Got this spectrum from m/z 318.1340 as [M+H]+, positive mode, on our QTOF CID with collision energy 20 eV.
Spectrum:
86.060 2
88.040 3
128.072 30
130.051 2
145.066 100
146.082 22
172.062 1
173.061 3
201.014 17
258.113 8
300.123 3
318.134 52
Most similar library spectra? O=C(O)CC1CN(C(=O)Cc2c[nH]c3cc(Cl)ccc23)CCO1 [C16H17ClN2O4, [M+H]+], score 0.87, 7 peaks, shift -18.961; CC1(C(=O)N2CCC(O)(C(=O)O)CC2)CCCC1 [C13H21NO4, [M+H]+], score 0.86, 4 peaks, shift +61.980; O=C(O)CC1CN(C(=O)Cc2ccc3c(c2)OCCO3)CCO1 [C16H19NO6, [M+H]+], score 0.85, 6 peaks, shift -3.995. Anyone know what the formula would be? C17H19NO5. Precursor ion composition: C17H20NO5+. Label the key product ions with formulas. 258.113 C15H16NO3+, 173.061 C11H9O2+, 146.082 C6H12NO3+, 145.066 C10H9O+, 128.072 C6H10NO2+, 88.040 C3H6NO2+. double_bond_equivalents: 9. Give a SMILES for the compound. CC(C(=O)N1CCOC(CC(=O)O)C1)c1cc2ccccc2o1.
